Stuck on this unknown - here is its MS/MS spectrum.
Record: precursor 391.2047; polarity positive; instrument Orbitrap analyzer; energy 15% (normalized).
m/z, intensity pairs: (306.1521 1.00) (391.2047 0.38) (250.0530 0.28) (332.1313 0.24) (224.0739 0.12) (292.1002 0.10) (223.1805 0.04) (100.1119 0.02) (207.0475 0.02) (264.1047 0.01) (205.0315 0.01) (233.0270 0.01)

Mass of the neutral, [M+H]+ basis: 391.2047 - 1.0073 = 390.1974 Da
5 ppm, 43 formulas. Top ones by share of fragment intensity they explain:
C13H26N8O6 -0.3 ppm, 100%
C11H28F2N8O3S +0.3 ppm, 92%
C21H30N2O3S -0.7 ppm, 100%
C15H29F3N2O6 -0.9 ppm, 92%
C19H24F2N6O -1.4 ppm, 99%
Both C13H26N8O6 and C21H30N2O3S rationalize the MS/MS pattern to the same extent, and the correct formula is C21H30N2O3S (-0.7 ppm, RDBE 8).
Can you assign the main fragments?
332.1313 C18H22NO3S+, loss of C3H9N
306.1521 C17H24NO2S+, loss of C4H7NO
292.1002 C15H18NO3S+, loss of C6H13N
250.0530 C12H12NO3S+, loss of C9H19N
224.0739 C11H14NO2S+, loss of C10H17NO
223.1805 C13H23N2O+, loss of C8H8O2S
Bond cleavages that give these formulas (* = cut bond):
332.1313 *C(=O)C1SCC(=O)N(C2CCCCC2)C1c1ccccc1OC
306.1521 *C1SCC(=O)N(C2CCCCC2)C1c1ccccc1OC
292.1002 *C(=O)CSC(C(=O)NC(C)C)C(*)c1ccccc1OC
250.0530 *C(=O)C1SCC(=O)N(*)C1c1ccccc1OC
It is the C21H30N2O3S compound drawn as c1ccc(OC)c(C2C(C(=O)NC(C)C)SCC(=O)N2C2CCCCC2)c1.
